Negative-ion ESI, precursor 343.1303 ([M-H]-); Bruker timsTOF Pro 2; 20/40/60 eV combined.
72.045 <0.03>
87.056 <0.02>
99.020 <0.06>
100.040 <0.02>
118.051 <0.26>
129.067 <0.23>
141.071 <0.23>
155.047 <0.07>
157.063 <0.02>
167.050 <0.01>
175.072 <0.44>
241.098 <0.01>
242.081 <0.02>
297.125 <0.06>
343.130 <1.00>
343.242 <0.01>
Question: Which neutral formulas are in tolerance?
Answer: C18H20N2O5 (+1.0 ppm), C17H23F2O3P (+6.7 ppm), C14H26ClFO6 (-7.6 ppm), C15H30Cl2O2S (+9.4 ppm), C21H22ClFO (+9.5 ppm); 72 CHNOPSFCl formulas within 10 ppm
Question: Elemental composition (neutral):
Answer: C18H20N2O5
Question: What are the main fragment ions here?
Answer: 175.072 C6H11N2O4-; 129.067 C5H9N2O2-; 118.051 C4H8NO3-
Question: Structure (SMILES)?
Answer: CC(O)(CNC(=O)CNC(=O)Cc1cccc2ccccc12)C(=O)O
